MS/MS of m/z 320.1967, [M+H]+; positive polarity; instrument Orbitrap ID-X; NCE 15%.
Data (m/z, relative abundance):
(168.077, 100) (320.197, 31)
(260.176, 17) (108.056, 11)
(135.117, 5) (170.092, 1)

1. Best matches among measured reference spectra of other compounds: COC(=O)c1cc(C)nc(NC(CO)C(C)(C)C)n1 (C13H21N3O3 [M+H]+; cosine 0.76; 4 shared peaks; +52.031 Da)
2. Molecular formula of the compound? C17H25N3O3
3. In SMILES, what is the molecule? COC(=O)C1c2cn[nH]c2CN1C(=O)CCC1CCCCCC1
